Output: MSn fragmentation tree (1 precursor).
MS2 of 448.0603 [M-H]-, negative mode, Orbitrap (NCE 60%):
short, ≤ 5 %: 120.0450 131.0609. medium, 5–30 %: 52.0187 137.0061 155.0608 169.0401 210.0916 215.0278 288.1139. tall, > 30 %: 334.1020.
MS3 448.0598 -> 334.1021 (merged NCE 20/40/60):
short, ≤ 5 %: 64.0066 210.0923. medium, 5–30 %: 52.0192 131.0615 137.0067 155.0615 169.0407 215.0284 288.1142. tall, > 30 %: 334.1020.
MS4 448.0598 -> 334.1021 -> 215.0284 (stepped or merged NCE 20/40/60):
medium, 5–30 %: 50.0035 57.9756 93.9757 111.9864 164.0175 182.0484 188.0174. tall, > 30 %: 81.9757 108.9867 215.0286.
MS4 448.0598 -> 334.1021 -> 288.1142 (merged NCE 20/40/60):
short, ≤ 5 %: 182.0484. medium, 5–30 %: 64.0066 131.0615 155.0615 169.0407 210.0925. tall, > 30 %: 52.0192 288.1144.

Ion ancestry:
C20H16F2N3O3S2- -(CF2O2S)-> C19H16N3OS- -(CH2S)-> C18H14N3O-
{"formula": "C20H17F2N3O3S2", "smiles": "Cc1ccc(-n2nc3c(c2NC(=O)c2ccccc2S(=O)(=O)C(F)F)CSC3)cc1"}
